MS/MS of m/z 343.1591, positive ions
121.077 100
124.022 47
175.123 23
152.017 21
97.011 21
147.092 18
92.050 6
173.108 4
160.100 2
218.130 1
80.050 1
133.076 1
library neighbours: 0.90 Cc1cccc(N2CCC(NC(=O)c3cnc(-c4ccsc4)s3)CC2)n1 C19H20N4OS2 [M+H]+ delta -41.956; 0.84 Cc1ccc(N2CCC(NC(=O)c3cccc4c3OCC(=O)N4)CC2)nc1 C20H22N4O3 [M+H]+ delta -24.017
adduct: [M+H]+
neutral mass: 342.1514
formula: C18H22N4OS
fragments: 175.123 C11H15N2+, 124.022 C6H6NS+, 121.077 C7H9N2+
rdbe: 10
smiles: Cc1ccc(N2CCC(NC(=O)c3scnc3C3CC3)CC2)nc1
instrument: Bruker timsTOF Pro 2
collision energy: 40 eV
ccs: 185.5
